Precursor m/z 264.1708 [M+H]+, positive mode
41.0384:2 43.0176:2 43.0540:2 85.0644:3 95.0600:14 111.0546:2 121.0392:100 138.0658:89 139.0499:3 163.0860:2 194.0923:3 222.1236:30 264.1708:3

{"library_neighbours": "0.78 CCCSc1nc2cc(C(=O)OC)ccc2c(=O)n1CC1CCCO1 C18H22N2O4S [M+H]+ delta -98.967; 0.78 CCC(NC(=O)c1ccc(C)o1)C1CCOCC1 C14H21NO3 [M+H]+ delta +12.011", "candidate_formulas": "C14H21N3O2 (+0.6 ppm), C11H22FN3O3 (-3.8 ppm), C9H22ClN7 (+3.8 ppm); 4 CHNOPSFCl formulas within 5 ppm", "formula": "C14H21N3O2", "fragments": "222.1236 C11H16N3O2+, 138.0658 C6H8N3O+, 121.0392 C6H5N2O+", "groups": "amide; pyridine", "smiles": "CC(C)Nc1ccc(C(=O)NC2(C)CCOC2)cn1", "name": "N-(3-methyloxolan-3-yl)-6-[(propan-2-yl)amino]pyridine-3-carboxamide", "instrument": "Orbitrap ID-X", "collision_energy": "45% (normalized)"}
